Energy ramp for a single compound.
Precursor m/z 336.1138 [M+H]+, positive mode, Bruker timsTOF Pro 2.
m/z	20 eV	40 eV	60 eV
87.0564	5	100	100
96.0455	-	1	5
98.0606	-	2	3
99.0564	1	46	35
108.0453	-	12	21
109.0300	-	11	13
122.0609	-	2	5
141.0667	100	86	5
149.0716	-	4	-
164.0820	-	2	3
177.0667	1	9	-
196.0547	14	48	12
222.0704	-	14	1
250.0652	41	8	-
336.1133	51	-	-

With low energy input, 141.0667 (C6H9N2O2+) is the prominent product ion; with high energy input, 87.0564 (C3H7N2O+) is.
Formula: C14H17N5O3S
Smiles: Cc1occc1-c1nnc(SC(C)C(=O)N2CCNC2=O)n1C
